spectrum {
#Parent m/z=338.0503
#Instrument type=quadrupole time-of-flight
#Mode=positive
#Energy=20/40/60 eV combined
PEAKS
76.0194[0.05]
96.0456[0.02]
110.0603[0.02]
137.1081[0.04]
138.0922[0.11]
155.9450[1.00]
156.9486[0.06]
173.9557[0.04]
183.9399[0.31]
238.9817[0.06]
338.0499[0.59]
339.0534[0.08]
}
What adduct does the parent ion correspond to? [M+H]+. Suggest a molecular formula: C14H16BrN3O2. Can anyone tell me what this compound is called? (4aR,7aS)-1-(3-bromopyridine-2-carbonyl)-6-methyl-octahydro-1H-pyrrolo[3,4-b]pyridin-5-one. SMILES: CN1CC2C(CCCN2C(=O)c2ncccc2Br)C1=O.
